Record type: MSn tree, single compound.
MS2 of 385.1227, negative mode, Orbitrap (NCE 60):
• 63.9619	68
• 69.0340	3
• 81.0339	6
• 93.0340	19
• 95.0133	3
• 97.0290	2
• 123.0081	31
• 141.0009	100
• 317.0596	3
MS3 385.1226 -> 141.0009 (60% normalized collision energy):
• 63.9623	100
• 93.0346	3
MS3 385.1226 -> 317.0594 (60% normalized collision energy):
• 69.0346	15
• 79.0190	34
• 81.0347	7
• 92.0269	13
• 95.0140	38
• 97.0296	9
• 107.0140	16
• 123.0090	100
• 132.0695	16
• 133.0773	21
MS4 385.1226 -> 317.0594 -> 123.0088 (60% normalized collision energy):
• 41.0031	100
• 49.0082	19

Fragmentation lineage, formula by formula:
C20H21N2O4S- -(C14H16N2O2)-> C6H5O2S-
1. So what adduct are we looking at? [M-H]-
2. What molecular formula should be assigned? C20H22N2O4S
3. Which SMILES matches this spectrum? CN(C)C(=O)c1cccc(C(=O)NC2CC(S(=O)(=O)c3ccccc3)C2)c1
